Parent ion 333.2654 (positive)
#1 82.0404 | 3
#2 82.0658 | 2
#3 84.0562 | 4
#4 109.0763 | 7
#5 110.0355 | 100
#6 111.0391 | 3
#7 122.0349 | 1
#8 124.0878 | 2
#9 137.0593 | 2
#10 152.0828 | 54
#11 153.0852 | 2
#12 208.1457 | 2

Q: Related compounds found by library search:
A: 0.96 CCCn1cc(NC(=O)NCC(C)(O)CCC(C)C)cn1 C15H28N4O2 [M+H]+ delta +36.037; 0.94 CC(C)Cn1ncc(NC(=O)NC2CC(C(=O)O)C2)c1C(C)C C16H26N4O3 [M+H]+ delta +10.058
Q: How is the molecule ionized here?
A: [M+H]+
Q: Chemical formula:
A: C19H32N4O
Q: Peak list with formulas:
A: 152.0828 C7H10N3O+; 109.0763 C6H9N2+
Q: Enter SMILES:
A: CC(C)Cn1ncc(NC(=O)NCC2CCCC23CC3)c1C(C)C
Q: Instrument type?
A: Bruker timsTOF Pro 2
Q: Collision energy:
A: 60 eV
Q: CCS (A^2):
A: 194.8
